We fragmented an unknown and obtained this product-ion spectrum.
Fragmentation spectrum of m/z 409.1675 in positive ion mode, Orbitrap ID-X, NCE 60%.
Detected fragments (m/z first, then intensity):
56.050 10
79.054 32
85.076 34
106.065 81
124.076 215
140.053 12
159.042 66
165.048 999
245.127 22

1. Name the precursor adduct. [M+H]+
2. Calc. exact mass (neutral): 408.1596
3. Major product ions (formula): 165.048 C8H9N2S+; 159.042 C8H6F3+; 106.065 C7H8N+
4. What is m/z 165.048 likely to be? C8H9N2S+
5. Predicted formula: C20H23F3N4S
6. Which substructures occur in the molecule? tertiary amine, aniline nitrogen, benzene ring, pyridine, piperazine, trifluoromethyl
7. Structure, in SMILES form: Cc1cc(C)nc(NC(=S)N2CCN(Cc3ccc(C(F)(F)F)cc3)CC2)c1
